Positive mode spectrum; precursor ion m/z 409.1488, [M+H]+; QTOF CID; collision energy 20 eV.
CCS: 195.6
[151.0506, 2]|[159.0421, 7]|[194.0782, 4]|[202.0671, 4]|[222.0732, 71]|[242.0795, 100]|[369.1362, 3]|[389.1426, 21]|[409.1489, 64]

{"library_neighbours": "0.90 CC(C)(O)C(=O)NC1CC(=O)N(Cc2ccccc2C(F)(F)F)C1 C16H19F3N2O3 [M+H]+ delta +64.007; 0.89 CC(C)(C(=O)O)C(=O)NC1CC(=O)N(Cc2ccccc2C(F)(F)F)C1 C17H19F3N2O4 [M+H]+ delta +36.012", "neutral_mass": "408.1409", "formula": "C19H19F3N4O3", "smiles": "N(C(=O)c1ccc(=O)n(CC)n1)C1CC(=O)N(Cc2ccccc2C(F)(F)F)C1"}
